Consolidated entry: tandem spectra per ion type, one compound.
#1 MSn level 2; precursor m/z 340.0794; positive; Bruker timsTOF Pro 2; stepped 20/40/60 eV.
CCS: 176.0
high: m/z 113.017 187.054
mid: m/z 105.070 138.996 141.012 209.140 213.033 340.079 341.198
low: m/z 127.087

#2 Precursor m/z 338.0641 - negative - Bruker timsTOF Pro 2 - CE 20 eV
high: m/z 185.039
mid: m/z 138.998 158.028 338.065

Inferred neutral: 339.0721 from 340.0794 as [M+H]+; 339.0714 from 338.0641 as [M-H]-
Predicted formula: C14H17N3O3S2. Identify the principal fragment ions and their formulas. from the [M+H]+ precursor, 213.033 C8H9N2O3S+; 187.054 C7H11N2O2S+; 141.012 C5H5N2OS+; 138.996 C5H3N2OS+; 113.017 C4H5N2S+. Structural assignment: CCOC(=O)Cc1csc(NC(=O)NCCc2cccs2)n1. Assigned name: ethyl 2-[2-({[2-(thiophen-2-yl)ethyl]carbamoyl}amino)-1,3-thiazol-4-yl]acetate.
